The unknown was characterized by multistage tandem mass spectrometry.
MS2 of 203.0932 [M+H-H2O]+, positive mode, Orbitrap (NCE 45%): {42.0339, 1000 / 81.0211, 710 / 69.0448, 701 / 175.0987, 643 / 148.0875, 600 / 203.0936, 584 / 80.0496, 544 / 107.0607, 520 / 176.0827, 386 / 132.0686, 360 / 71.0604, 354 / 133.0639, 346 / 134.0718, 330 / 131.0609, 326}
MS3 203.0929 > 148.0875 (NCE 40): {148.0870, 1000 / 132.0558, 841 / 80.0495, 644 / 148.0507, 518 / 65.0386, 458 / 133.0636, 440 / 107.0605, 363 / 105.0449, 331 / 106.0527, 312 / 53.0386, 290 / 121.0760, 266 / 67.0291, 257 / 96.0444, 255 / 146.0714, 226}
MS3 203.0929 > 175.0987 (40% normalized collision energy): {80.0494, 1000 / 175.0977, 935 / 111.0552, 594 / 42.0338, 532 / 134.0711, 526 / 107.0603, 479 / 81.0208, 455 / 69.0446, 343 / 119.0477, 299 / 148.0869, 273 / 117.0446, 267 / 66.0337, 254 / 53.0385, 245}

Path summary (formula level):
C10H11N4O+ -(C2HNO)-> C8H10N3+
C10H11N4O+ -(CO)-> C9H11N4+
formula: C10H12N4O2
smiles: Cc1cnn(-c2c(C(=O)O)c(C)nn2C)c1
